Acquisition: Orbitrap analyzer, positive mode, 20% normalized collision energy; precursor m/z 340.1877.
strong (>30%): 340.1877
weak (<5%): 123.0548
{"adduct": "[M+H]+", "neutral_mass": "339.1808", "formula": "C17H21N7O", "rdbe": "11", "smiles": "CCn1ccc(C(=O)N2CCCN(c3nnc4ccccn34)CC2)n1"}
